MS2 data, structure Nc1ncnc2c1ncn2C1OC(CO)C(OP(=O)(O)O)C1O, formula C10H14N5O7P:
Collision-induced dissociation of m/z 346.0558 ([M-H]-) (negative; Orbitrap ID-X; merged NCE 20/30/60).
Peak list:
strong (>30%): 78.959 134.047 211.001 346.055
medium (5-30%): 96.969
weak (<5%): 107.036 120.969
